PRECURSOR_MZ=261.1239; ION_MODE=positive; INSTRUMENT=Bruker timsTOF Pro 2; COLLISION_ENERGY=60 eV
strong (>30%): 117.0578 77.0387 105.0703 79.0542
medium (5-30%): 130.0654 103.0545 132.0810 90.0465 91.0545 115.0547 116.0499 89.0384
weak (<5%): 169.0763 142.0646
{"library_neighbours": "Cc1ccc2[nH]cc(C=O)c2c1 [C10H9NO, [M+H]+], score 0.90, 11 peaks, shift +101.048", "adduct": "[M+H]+", "candidate_formulas": "C14H16N2O3 (+2.0 ppm), C11H17FN2O4 (-2.4 ppm), C13H21ClO3 (-5.0 ppm); 18 CHNOPSFCl formulas within 10 ppm", "formula": "C14H16N2O3", "fragments": "105.0703 C8H9+; 103.0545 C8H7+; 91.0545 C7H7+; 90.0465 C7H6+; 77.0387 C6H5+", "rdbe": "8", "groups": "ester; benzene ring; pyrazole", "smiles": "CCOC(=O)c1nn(-c2ccc(C)cc2C)cc1O"}
